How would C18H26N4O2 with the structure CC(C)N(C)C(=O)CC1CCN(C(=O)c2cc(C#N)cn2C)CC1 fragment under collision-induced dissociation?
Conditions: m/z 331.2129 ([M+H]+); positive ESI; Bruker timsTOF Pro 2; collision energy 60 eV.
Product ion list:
mz,intensity,formula
133.0402,100,C7H5N2O+
105.0449,51,C6H5N2+
78.0340,31,C5H4N+
103.0297,3,C6H3N2+
CCS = 184.5
